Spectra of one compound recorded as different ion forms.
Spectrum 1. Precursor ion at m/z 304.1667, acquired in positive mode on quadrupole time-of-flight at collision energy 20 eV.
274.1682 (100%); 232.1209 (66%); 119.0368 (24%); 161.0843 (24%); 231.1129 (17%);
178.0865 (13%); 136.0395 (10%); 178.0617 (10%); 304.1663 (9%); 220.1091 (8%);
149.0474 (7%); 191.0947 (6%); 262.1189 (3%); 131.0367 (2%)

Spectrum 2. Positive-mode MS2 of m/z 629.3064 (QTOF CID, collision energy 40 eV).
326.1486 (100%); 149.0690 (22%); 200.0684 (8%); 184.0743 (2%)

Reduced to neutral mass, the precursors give 303.1594 from 304.1667 as [M+H]+; 303.1586 from 629.3064 as [2M+Na]+.
formula	C16H21N3O3
fragments	from the [2M+Na]+ precursor, 326.1486 C16H21N3NaO3+
name	N-{4-[4-(propan-2-yloxy)phenyl]-1,2,5-oxadiazol-3-yl}pentanamide
smiles	c1(NC(=O)CCCC)nonc1-c1ccc(OC(C)C)cc1
